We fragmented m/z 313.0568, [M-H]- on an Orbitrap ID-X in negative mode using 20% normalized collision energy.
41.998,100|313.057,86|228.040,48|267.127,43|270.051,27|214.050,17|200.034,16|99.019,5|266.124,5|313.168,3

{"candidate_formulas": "C11H14ClF3N2O3 (-1.4 ppm), C14H10N4O5 (-3.3 ppm), C20H8F2N2 (-4.7 ppm); 33 CHNOPSFCl formulas within 5 ppm", "formula": "C14H10N4O5", "precursor_ion": "C14H9N4O5-", "smiles": "O=C1CN(N=Cc2ccc(-c3ccc([N+](=O)[O-])cc3)o2)C(=O)N1", "name": "dantrolene"}
